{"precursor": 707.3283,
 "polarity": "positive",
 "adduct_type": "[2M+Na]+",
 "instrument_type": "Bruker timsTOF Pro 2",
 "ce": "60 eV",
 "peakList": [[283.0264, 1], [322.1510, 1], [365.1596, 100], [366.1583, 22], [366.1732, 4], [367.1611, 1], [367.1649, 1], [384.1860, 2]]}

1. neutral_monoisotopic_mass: 342.1692
2. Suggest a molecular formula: C18H22N4O3
3. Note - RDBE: 10
